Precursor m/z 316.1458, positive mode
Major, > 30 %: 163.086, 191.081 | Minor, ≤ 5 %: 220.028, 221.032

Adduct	[M+H]+
Formula	C17H18FN3O2
Smiles	Cc1ccc(F)cc1NC(=O)C(C)n1nc2c(cc1=O)CCC2
Instrument	Orbitrap ID-X
Collision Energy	NCE 20
